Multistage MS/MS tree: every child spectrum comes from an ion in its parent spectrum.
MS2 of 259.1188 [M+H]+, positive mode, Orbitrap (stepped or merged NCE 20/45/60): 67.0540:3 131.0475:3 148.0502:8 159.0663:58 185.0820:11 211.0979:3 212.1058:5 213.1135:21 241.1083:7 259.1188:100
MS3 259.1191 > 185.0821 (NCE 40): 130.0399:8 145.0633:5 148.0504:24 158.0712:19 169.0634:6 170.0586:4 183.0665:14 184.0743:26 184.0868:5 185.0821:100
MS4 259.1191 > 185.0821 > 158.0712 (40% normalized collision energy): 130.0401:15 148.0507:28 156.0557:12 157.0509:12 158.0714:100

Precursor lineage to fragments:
C13H15N4O2+ -(C3H6O2)-> C10H9N4+ -(CHN)-> C9H8N3+
Candidate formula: C13H14N4O2
Translate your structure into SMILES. O=C(O)C1CCN(c2ccc3nccnc3n2)CC1
